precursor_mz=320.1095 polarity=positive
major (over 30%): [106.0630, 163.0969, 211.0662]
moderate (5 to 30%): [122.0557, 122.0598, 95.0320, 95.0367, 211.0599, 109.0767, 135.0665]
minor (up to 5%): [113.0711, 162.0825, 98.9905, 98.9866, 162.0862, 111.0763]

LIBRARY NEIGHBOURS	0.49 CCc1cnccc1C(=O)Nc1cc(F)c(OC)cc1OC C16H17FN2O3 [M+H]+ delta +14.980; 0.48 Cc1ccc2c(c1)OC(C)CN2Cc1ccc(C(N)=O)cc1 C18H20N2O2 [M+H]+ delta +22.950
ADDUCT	[M+Na]+
CANDIDATE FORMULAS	C8H20N5O5P (+0.2 ppm), C15H20FNO2S (+1.4 ppm), C12H19ClF3N3 (-5.7 ppm); 25 CHNOPSFCl formulas within 10 ppm
FORMULA	C15H20FNO2S
SMILES	c1cc(F)ccc1CS(=O)C(C)C(=O)NC1CCCC1
INSTRUMENT	Bruker timsTOF Pro 2
COLLISION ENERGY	40 eV
CCS	180.9
